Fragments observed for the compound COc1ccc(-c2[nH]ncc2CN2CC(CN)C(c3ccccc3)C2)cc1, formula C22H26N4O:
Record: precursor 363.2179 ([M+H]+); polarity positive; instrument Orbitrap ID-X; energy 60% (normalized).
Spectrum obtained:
medium (5-30%): 91.054 [C7H7+], 133.065, 140.049 [C10H6N+], 143.085 [C11H11+], 144.068 [C9H8N2+], 145.052, 155.060 [C10H7N2+], 156.068 [C10H8N2+], 158.060 [C10H8NO+], 177.139 [C11H17N2+] | strong (30-100%): 131.085 [C10H11+], 160.075, 160.112 [C11H14N+], 170.060 [C11H8NO+], 172.063 [C10H8N2O+], 187.086 [C11H11N2O+]
